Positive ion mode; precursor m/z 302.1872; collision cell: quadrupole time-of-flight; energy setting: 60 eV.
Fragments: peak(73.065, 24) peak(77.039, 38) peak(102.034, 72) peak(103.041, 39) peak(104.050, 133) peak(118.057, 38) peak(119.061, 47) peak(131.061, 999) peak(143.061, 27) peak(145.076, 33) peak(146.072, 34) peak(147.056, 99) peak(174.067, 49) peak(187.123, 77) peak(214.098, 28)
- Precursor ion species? [M+H]+
- Suggest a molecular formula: C17H23N3O2
- SMILES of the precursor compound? COC(C)(C)c1nc(-c2ccc(N3CCCCC3)cc2)no1
